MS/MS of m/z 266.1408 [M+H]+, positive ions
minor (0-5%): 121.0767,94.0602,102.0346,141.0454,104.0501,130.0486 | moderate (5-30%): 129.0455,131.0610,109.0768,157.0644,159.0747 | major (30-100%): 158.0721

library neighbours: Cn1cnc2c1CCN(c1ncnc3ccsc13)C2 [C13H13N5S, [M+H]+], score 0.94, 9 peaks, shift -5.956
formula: C15H15N5
fragments: 158.0721 C9H8N3+; 157.0644 C9H7N3+; 131.0610 C8H7N2+; 129.0455 C8H5N2+; 109.0768 C6H9N2+
rdbe: 11
groups: benzene ring; imidazole; pyrimidine
smiles: Cn1cnc2c1CCN(c1ncnc3ccccc13)C2
instrument: Bruker timsTOF Pro 2
collision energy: 40 eV
ccs: 161.6
